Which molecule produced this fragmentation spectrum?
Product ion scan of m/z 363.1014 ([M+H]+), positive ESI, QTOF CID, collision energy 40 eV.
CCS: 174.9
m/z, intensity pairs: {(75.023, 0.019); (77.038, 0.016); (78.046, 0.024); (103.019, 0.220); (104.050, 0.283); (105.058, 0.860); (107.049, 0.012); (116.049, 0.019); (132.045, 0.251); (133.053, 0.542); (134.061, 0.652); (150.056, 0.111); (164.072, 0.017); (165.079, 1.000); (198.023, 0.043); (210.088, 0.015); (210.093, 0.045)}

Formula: C17H18N2O5S
Smiles: CNC(=O)c1ccc(S(=O)(=O)N(C)c2ccccc2C(=O)OC)cc1
